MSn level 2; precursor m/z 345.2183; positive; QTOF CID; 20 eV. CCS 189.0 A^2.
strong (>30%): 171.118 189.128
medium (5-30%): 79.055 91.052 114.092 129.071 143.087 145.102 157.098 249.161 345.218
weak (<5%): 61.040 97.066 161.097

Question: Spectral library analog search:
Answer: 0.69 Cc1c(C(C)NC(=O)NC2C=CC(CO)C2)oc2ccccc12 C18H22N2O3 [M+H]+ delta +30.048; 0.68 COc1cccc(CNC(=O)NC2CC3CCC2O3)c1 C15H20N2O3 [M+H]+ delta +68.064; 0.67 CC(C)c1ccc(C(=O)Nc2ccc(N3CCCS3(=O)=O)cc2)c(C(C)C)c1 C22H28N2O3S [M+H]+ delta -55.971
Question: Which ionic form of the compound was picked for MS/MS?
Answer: [M+H]+
Question: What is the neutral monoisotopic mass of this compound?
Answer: 344.2100
Question: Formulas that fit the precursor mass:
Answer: C13H28N8OS (+1.0 ppm), C10H29FN8O2S (-2.3 ppm), C20H28N2O3 (+3.0 ppm), C17H32N2O3S (-6.8 ppm), C13H25FN8O2 (+7.5 ppm); 26 CHNOPSFCl formulas within 10 ppm
Question: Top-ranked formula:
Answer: C20H28N2O3
Question: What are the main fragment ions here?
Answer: 249.161 C14H21N2O2+, 189.128 C13H17O+, 171.118 C13H15+, 157.098 C7H13N2O2+, 79.055 C6H7+
Question: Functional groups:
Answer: alcohol, urea, benzene ring
Question: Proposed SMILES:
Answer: O=C(NC1C=CC(CO)C1)NC(CC1CCOCC1)c1ccccc1
